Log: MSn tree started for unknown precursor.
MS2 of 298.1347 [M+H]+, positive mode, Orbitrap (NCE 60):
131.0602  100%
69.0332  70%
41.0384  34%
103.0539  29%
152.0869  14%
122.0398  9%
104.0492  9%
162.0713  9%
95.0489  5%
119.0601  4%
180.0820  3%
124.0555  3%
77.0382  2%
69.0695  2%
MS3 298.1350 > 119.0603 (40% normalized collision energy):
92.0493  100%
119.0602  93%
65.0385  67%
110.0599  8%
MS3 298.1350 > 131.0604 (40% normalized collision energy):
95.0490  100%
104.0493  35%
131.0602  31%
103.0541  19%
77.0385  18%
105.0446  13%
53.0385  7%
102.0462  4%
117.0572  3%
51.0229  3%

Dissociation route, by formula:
C17H17FN3O+ -(C10H10FNO)-> C7H7N2+
C17H17FN3O+ -(C9H10FNO)-> C8H7N2+
From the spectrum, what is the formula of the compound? C17H16FN3O
Top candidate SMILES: CC(Cn1ncc2ccccc21)C(=O)Nc1ccc(F)cc1
